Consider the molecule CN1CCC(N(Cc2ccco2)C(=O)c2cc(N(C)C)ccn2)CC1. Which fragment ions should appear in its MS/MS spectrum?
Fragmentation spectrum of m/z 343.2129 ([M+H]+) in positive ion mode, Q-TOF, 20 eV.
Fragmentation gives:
81.0339 [37] [C5H5O+]  96.0816 [65] [C6H10N+]  98.0971 [45] [C6H12N+]  218.1293 [10] [C12H16N3O+]  261.1711 [10] [C14H21N4O+]
343.2133 [100] [C19H27N4O2+]
